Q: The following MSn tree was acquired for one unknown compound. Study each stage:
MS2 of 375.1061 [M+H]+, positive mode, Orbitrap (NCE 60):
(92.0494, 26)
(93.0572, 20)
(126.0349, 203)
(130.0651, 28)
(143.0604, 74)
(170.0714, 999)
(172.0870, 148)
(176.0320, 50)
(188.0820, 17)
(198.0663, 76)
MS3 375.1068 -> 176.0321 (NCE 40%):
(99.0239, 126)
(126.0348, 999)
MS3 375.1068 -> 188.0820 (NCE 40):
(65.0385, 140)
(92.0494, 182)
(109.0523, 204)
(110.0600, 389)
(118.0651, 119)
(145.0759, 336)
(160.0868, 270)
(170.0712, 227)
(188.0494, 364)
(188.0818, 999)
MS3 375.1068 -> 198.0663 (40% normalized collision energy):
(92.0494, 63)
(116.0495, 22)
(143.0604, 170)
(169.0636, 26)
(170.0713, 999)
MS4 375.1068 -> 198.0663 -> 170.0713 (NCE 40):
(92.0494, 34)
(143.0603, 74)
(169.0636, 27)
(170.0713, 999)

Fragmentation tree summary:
C18H14F3N4O2+ -(C11H9N3O)-> C7H5F3NO+
C18H14F3N4O2+ -(C7H6F3NO)-> C11H8N3O+ -(CO)-> C10H8N3+
1. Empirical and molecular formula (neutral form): C18H13F3N4O2
2. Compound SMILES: O=C(Nc1ccc(OC(F)F)cc1F)c1cccc(Nc2ncccn2)c1
